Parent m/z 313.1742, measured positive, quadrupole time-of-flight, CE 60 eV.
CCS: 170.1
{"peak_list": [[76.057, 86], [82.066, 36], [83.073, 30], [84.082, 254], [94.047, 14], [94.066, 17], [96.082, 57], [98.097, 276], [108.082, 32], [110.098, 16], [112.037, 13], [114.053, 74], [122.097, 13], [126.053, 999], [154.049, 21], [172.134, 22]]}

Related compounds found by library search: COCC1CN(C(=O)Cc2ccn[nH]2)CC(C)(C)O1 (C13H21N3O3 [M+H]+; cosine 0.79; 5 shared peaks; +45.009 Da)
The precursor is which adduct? [M+H]+
Which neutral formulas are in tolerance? C13H23F3N2O3 (+2.7 ppm), C19H24N2S (+2.9 ppm), C18H29ClS (-3.0 ppm); 27 CHNOPSFCl formulas within 10 ppm
Proposed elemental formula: C13H23F3N2O3
SMILES: COCC1CN(CC(=O)N(C)CC(F)(F)F)CC(C)(C)O1
